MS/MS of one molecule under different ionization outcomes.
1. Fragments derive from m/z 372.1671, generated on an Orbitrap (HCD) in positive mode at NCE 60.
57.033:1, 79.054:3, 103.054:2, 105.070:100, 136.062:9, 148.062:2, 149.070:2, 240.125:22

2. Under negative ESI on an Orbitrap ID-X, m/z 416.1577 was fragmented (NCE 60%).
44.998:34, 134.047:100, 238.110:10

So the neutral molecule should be 371.1598 from 372.1671 as [M+H]+, 371.1595 from 416.1577 as [M+HCOO]-.
Q: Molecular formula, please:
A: C18H21N5O4
Q: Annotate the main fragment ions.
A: from the [M+HCOO]- precursor, 238.110 C13H12N5-; 134.047 C5H4N5-
Q: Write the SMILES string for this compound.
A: OCC1OC(n2cnc3c(NCCc4ccccc4)ncnc32)C(O)C1O
